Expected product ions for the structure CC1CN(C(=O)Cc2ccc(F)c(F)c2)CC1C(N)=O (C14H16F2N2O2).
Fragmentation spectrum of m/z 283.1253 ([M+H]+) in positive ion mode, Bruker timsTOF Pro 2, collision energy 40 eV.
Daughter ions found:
82.0664 (2) "C5H8N+"
83.0507 (6) "C5H7O+"
84.0820 (35) "C5H10N+"
100.0769 (4) "C5H10NO+"
101.0207 (3)
107.0303 (2)
112.0766 (48) "C6H10NO+"
127.0363 (100) "C7H5F2+"
129.1035 (4) "C6H13N2O+"
CCS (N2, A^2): 163.1
